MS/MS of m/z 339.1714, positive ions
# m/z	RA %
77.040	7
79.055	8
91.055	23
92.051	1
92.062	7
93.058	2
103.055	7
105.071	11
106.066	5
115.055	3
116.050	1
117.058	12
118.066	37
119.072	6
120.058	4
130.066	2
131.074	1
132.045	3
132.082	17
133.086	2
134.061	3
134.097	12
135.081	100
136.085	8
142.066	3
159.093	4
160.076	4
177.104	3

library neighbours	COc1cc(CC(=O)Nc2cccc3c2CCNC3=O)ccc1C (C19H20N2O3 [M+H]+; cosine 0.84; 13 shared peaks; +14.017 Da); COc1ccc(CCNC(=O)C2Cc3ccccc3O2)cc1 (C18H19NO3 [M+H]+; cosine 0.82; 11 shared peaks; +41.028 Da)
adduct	[M+H]+
candidate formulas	C13H28ClN4O2P (+0.8 ppm), C20H22N2O3 (+3.2 ppm), C25H22O (-8.7 ppm); 44 CHNOPSFCl formulas within 10 ppm
formula	C20H22N2O3
fragments	135.081 C9H11O+; 118.066 C8H8N+; 91.055 C7H7+
smiles	c1ccc2c(c1)N(C(=O)Cc1ccc(OC)cc1C)CC(C)NC2=O
instrument	Bruker timsTOF Pro 2
collision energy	60 eV
ccs	180.4
